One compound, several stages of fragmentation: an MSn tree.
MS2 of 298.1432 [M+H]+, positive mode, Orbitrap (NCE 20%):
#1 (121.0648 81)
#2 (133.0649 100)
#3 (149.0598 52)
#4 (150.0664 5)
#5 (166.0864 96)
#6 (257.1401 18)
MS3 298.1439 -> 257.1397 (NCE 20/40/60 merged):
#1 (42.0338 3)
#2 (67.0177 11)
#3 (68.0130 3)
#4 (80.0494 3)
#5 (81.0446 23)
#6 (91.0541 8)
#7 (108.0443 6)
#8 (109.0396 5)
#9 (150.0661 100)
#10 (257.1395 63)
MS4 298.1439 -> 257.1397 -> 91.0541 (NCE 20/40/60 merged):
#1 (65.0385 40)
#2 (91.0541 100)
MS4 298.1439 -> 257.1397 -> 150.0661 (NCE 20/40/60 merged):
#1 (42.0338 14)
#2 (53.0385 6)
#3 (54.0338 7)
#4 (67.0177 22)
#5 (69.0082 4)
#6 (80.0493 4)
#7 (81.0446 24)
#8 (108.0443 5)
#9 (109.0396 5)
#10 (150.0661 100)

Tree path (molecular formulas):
C18H20NO3+ -(C2HO)-> C16H19NO2+ -(C9H12NO2)-> C7H7+
FORMULA	C18H19NO3
SMILES	N(C(=O)Cc1cccc(OC)c1)C1c2ccccc2CC1O
